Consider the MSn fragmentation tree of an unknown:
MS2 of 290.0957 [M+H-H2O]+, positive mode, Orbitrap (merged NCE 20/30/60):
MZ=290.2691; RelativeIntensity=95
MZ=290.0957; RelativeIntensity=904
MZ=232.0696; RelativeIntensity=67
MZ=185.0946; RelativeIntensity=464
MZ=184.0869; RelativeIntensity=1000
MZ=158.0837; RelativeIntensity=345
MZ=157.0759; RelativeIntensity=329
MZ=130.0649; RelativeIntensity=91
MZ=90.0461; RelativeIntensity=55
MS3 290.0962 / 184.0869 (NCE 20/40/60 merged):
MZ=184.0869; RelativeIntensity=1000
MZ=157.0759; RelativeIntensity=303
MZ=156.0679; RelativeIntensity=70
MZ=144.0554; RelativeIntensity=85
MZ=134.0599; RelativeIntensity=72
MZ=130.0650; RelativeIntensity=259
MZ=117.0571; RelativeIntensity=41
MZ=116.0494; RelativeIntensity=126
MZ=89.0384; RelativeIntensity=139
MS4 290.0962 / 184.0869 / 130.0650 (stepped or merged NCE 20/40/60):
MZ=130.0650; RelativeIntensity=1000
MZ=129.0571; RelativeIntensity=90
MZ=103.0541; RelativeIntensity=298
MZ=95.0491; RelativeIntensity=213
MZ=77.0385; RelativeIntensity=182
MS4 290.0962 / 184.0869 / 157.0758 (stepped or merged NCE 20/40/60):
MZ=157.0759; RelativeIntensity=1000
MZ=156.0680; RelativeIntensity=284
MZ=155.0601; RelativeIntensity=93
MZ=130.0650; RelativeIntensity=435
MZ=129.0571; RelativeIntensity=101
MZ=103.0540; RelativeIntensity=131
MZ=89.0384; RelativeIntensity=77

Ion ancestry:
C14H16N3O2S+, minus C3H6O2S gives C11H10N3+, minus C2H2N2 gives C9H8N+
C14H16N3O2S+, minus C3H6O2S gives C11H10N3+, minus CHN gives C10H9N2+
{"formula": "C14H17N3O3S", "smiles": "O=S(=O)(NCC(O)c1ccc(-n2cccn2)cc1)C1CC1"}
